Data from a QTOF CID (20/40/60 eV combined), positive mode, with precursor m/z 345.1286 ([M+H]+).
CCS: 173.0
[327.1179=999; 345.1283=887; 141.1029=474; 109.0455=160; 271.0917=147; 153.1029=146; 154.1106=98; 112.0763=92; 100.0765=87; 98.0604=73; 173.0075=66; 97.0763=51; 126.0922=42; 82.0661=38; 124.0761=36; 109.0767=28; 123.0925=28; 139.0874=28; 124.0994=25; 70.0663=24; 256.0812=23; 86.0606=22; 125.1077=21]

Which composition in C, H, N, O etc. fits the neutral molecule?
C15H21FN2O4S
Note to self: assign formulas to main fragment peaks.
327.1179 C15H20FN2O3S+, 271.0917 C12H16FN2O2S+, 154.1106 C8H14N2O+, 141.1029 C7H13N2O+, 112.0763 C6H10NO+, 109.0455 C7H6F+, 100.0765 C5H10NO+, 98.0604 C5H8NO+
RDBE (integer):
6
Anyone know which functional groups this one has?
alcohol, tertiary amine, sulfonamide, benzene ring, piperazine, morpholine, aryl fluoride
State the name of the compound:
[8-(4-fluoro-2-methylbenzenesulfonyl)-octahydropyrazino[2,1-c][1,4]oxazin-9a-yl]methanol
Output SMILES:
C1N(S(=O)(=O)c2ccc(F)cc2C)CCN2CCOCC12CO
